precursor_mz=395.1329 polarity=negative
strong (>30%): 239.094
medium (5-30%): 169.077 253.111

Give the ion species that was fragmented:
[M-H]-
Anyone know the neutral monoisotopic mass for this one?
396.1409
Formula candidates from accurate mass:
C22H22FN2O2P (-0.3 ppm), C18H19F3N4O3 (-1.9 ppm), C11H24F3N4O6P (+4.1 ppm), C16H29O7PS (+7.6 ppm); 150 CHNOPSFCl formulas within 10 ppm
Which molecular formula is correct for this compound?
C18H19F3N4O3
What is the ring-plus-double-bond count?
10
Annotated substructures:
alcohol; benzene ring; pyrazole; pyrimidine; trifluoromethyl
2D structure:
Cc1cc(C)cc(-n2ncc3c(=O)n(CC(O)COCC(F)(F)F)cnc32)c1
Putative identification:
1-(3,5-dimethylphenyl)-5-[2-hydroxy-3-(2,2,2-trifluoroethoxy)propyl]-1H,4H,5H-pyrazolo[3,4-d]pyrimidin-4-one
Which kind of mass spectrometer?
Bruker timsTOF Pro 2
Which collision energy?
20/40/60 eV combined
CCS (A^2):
191.6
